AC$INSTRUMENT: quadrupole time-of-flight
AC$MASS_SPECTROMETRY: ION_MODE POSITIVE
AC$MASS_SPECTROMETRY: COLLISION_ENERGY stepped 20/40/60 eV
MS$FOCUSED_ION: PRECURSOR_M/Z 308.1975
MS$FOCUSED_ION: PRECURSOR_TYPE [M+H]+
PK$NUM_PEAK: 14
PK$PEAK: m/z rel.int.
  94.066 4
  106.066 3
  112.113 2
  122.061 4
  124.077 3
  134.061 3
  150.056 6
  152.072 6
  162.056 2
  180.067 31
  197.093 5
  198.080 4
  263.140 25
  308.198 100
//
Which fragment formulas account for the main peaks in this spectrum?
263.140 C14H19N2O3+, 197.093 C9H13N2O3+, 180.067 C9H10NO3+, 152.072 C8H10NO2+, 150.056 C8H8NO2+
What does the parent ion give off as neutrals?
C2H7N (dimethylamine or ethylamine) to 263.140
Provide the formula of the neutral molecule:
C16H25N3O3
Unsaturation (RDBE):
6
Structure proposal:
CN(C)C1(CNC(=O)c2coc(C3CCOCC3)n2)CCC1
